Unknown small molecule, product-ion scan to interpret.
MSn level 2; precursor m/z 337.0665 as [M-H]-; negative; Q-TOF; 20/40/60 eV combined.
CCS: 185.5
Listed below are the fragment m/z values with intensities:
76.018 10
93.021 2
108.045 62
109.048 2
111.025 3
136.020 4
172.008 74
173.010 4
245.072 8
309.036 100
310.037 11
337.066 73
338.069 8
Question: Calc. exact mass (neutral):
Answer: 338.0737
Question: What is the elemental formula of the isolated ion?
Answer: C15H14FN2O4S-
Question: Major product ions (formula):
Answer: 309.036 C13H10FN2O4S-, 172.008 C6H6NO3S-, 108.045 C6H6NO-
Question: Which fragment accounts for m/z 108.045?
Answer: C6H6NO-
Question: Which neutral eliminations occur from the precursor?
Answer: C2H4 (ethylene) to 309.036
Question: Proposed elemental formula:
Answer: C15H15FN2O4S
Question: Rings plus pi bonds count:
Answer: 9
Question: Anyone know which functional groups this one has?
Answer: methoxy, sulfonamide, benzene ring, pyridine, aryl fluoride
Question: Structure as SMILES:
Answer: COc1ccc(S(=O)(=O)NC2CCOc3ccc(F)cc32)cn1
Question: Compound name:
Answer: N-(6-fluoro-3,4-dihydro-2H-1-benzopyran-4-yl)-6-methoxypyridine-3-sulfonamide
